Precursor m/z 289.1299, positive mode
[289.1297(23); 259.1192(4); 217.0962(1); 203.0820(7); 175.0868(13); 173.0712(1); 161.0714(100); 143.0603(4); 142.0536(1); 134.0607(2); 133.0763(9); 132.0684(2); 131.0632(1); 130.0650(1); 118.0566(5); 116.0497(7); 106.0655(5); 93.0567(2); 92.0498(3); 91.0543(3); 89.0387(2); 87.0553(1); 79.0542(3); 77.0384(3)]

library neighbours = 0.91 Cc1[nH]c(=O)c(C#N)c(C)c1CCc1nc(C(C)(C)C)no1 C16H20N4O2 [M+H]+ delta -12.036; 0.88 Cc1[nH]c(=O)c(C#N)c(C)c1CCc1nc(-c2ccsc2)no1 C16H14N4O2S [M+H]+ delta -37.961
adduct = [M+H]+
candidate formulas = C13H24Cl2F2 (+1.1 ppm), C14H16N4O3 (+1.3 ppm), C9H22FN2O5P (-8.4 ppm); 29 CHNOPSFCl formulas within 10 ppm
formula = C14H16N4O3
precursor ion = C14H17N4O3+
neutral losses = CH2O (formaldehyde) to 259.1192
smiles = COCc1noc(CCc2c(C)[nH]c(=O)c(C#N)c2C)n1
instrument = Bruker timsTOF Pro 2
collision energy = 20/40/60 eV combined
ccs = 160.1
